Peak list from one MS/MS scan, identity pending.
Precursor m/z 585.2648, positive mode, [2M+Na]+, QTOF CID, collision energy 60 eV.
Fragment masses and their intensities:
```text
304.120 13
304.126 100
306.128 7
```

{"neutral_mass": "281.1376", "formula": "C13H19N3O4", "smiles": "O1C(CNC(=O)c2noc(C)n2)CCC12CCOCC2"}
